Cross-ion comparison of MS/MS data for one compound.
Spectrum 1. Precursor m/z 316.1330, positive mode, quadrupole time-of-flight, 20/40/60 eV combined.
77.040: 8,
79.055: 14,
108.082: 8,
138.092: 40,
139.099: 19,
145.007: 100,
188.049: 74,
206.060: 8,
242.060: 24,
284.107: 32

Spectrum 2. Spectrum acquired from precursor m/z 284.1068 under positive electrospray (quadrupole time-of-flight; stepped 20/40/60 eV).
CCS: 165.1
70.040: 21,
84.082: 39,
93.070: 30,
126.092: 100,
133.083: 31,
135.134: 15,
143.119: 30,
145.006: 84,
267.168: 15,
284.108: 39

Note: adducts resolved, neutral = 315.1257 from 316.1330 as [M+H]+, 315.1257 from 284.1068 as [M+H-CH3OH]+.
Formula: C13H21N3O4S
Main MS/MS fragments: from the [M+H-CH3OH]+ precursor, 145.006 C4H5N2O2S+; 126.092 C7H12NO+; 93.070 C7H9+; 84.082 C5H10N+
Connectivity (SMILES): COC1CCC2OCCN(S(=O)(=O)c3cnn(C)c3)C2C1
